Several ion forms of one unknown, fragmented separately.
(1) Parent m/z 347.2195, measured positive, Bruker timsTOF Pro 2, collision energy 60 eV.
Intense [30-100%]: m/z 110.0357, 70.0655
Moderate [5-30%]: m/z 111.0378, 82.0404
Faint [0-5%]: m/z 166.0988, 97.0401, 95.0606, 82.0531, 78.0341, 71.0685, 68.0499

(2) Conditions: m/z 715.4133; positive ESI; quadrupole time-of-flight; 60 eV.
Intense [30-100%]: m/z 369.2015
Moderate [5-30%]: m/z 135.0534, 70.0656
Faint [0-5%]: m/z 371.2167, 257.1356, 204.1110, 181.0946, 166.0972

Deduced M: 346.2122 from 347.2195 as [M+H]+; 346.2120 from 715.4133 as [2M+Na]+.
Write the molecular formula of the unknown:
C17H26N6O2
Interpreted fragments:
from the [2M+Na]+ precursor, 369.2015 C17H26N6NaO2+, 135.0534 C5H8N2NaO+, 70.0656 C4H8N+
Can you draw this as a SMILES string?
CC(C)Cn1cc(NC(=O)N2CCCC2c2noc(C(C)C)n2)cn1
